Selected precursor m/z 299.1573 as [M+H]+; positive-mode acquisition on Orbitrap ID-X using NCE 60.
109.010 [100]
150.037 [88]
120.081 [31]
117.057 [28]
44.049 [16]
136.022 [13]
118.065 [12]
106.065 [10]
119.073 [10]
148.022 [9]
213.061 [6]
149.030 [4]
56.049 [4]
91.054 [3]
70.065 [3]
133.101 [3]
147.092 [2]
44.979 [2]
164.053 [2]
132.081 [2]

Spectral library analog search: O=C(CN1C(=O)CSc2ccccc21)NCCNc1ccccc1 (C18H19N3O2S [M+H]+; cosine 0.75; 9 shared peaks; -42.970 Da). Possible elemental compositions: C17H24ClFO (+0.2 ppm), C18H22N2S (-1.2 ppm), C14H25ClF2O2 (-3.7 ppm), C20H23Cl (+4.0 ppm), C15H23FN2OS (-5.0 ppm); 13 CHNOPSFCl formulas within 5 ppm. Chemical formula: C18H22N2S. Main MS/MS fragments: 150.037 C8H8NS+, 120.081 C8H10N+, 117.057 C8H7N+, 109.010 C6H5S+, 44.049 C2H6N+. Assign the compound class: Diazinanes / Piperazines. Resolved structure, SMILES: Cc1ccc(Sc2ccccc2N2CCNCC2)c(C)c1. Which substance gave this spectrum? Vortioxetine.
